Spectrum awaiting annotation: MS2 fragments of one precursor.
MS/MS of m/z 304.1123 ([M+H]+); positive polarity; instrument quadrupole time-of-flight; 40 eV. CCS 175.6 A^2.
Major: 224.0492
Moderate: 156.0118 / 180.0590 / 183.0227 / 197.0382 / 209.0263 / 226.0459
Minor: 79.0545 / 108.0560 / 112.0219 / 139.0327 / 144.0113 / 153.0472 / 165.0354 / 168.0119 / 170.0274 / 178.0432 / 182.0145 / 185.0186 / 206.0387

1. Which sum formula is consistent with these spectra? C15H17N3O2S
2. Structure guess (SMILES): Cc1nc(-c2cnn(C)c2)sc1C(=O)OC1(C2CC2)CC1
